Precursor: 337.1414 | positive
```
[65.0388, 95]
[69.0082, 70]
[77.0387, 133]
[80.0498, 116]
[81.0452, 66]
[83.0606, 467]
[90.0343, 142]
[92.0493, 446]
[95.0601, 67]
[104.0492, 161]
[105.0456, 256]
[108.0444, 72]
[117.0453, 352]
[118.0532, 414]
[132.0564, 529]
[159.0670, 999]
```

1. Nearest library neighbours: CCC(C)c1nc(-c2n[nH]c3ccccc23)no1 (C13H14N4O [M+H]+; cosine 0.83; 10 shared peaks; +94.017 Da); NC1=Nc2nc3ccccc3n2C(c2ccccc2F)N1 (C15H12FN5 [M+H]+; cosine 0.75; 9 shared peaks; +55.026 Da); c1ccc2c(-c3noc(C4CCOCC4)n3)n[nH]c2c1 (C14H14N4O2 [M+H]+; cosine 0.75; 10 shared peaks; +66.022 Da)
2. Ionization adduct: [M+H]+
3. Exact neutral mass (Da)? 336.1335
4. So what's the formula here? C17H16N6O2
5. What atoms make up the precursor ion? C17H17N6O2+
6. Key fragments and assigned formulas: 159.0670 C8H7N4+, 118.0532 C7H6N2+, 117.0453 C7H5N2+, 105.0456 C6H5N2+, 83.0606 C4H7N2+
7. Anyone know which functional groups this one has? benzene ring; pyrazole
8. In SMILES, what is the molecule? c1ccc2c(-c3noc(CCCc4nc(C5CC5)no4)n3)n[nH]c2c1
9. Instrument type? Bruker timsTOF Pro 2
10. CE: 60 eV
11. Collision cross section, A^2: 175.2
